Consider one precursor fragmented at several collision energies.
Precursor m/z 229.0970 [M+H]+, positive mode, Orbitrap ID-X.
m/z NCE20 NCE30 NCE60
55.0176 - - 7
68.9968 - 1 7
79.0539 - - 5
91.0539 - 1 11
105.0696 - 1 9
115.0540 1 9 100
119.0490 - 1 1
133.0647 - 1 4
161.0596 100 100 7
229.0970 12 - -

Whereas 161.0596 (C10H9O2+) is the most intense fragment under gentle conditions, 115.0540 (C9H7+) prevails under harsh ones.
Fragments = 161.0596 C10H9O2+, 115.0540 C9H7+, 91.0539 C7H7+
Formula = C13H12N2O2
Class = Phenylpropanoids and polyketides > Cinnamic acids and derivatives > Cinnamic acids
Smiles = O=C(O)C=Cc1ccc(Cn2ccnc2)cc1
Name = ozagrel
